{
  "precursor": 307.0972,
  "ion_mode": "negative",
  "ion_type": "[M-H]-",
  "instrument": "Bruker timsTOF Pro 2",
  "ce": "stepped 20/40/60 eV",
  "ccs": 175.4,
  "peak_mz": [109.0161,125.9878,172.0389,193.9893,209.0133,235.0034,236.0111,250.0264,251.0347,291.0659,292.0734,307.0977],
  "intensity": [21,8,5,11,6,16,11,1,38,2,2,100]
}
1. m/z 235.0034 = C9H4ClN4O2-
2. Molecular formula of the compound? C14H17ClN4O2
3. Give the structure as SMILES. COc1cc(C(=O)Nc2ncnn2C(C)(C)C)ccc1Cl
4. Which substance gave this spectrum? N-(1-tert-butyl-1H-1,2,4-triazol-5-yl)-4-chloro-3-methoxybenzamide
